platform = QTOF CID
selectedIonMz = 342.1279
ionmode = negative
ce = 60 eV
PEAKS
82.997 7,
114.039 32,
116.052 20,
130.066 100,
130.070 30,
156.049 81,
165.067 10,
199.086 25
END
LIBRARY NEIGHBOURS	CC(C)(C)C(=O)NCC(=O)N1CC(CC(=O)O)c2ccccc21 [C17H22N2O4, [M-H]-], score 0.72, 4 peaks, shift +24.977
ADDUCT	[M-H]-
NEUTRAL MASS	343.1354
FORMULA	C18H21N3O2S
FRAGMENTS	199.086 C12H11N2O-; 165.067 C8H9N2O2-; 156.049 C7H10NOS-; 130.070 C6H12NS-; 130.066 C9H8N-; 116.052 C8H6N-; 114.039 C5H8NS-; 82.997 C4H3S-
GROUPS	amide, thioether, benzene ring, indole
SMILES	Cn1c(C(=O)N2CSCC2C(=O)NCC2CC2)cc2ccccc21
